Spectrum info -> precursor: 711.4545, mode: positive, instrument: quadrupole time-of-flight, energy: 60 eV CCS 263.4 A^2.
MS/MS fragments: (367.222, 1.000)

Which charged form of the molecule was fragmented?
[2M+Na]+
What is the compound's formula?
C18H28N6O
